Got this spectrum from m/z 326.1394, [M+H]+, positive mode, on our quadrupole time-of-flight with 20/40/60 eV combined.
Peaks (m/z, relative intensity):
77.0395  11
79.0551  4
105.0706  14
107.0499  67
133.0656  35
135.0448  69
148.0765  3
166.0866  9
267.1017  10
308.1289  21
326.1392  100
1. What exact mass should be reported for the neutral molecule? 325.1314
2. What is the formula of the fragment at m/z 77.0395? C6H5+
3. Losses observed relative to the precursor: H2O (water) to 308.1289
4. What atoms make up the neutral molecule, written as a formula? C19H19NO4
5. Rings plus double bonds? 11
6. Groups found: carboxylic acid; amide; benzene ring
7. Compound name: 4-{[1-(3,4-dihydro-2H-1-benzopyran-4-yl)-N-methylformamido]methyl}benzoic acid
8. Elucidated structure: CN(Cc1ccc(C(=O)O)cc1)C(=O)C1CCOc2ccccc21
